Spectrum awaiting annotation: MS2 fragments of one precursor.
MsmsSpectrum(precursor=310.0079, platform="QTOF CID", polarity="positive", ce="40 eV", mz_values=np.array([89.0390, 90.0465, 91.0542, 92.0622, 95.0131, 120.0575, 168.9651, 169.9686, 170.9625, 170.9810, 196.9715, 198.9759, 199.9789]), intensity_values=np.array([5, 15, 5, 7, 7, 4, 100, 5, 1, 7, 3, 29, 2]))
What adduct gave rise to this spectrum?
[M+H]+
Write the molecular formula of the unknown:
C13H12BrNO3
Structure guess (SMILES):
COc1ccc(Br)cc1CNC(=O)c1ccco1
Chemical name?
N-[(5-bromo-2-methoxyphenyl)methyl]furan-2-carboxamide
